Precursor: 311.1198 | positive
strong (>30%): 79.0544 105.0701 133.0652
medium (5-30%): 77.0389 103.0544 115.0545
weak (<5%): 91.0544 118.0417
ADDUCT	[M+H]+
CANDIDATE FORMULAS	C18H15FN2O2 (+2.5 ppm), C13H16ClFN6 (+5.2 ppm), C13H21F2O4P (-6.5 ppm), C11H20F2N4S2 (+9.0 ppm), C12H20ClFN2O4 (+9.5 ppm); 44 CHNOPSFCl formulas within 10 ppm
FORMULA	C18H15FN2O2
FRAGMENTS	133.0652 C9H9O+; 105.0701 C8H9+; 103.0544 C8H7+; 79.0544 C6H7+; 77.0389 C6H5+
NAME	2-[2-(2,3-dihydro-1-benzofuran-5-yl)ethyl]-7-fluoro-3,4-dihydroquinazolin-4-one
SMILES	O=c1[nH]c(CCc2ccc3c(c2)CCO3)nc2cc(F)ccc12
INSTRUMENT	Bruker timsTOF Pro 2
COLLISION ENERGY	60 eV
CCS	168.2
